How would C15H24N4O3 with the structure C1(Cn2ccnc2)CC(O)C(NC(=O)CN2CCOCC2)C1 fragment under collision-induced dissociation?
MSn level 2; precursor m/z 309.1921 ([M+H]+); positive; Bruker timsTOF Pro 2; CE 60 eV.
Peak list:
69.0450  0.052 | 70.0651  0.102 | 72.0807  0.079 | 100.0760  1.000
CCS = 179.6
